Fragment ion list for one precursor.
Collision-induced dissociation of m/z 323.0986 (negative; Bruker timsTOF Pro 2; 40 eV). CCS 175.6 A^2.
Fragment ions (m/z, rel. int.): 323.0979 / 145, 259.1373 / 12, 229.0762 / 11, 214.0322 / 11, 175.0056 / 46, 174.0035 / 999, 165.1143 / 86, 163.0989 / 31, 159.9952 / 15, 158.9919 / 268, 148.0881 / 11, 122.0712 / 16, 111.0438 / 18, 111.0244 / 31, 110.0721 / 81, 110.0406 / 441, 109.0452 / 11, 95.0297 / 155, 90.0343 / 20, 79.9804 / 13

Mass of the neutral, [M-H]- basis: 323.0986 + 1.0073 = 324.1059 Da
formula_candidates=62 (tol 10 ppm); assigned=C14H17FN4O2S; error=+0.8 ppm; rdbe=8
Can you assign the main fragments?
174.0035 C6H5FNO2S-, loss of C8H11N3
165.1143 C8H13N4-, loss of C6H3FO2S
163.0989 C8H11N4-, loss of C6H5FO2S
158.9919 C6H4FO2S-, loss of C8H12N4
110.0721 C5H8N3-, loss of C9H8FNO2S
95.0297 C6H4F-, loss of C8H12N4O2S
Possible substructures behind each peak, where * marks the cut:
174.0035 *NS(=O)(=O)c1cccc(F)c1
165.1143 *NC1CCc2nc(CC)nn2C1
163.0989 *NC1CCc2nc(CC)nn2C1
158.9919 *S(=O)(=O)c1cccc(F)c1
Structure: CCc1nc2n(n1)CC(NS(=O)(=O)c1cccc(F)c1)CC2 (C14H17FN4O2S).
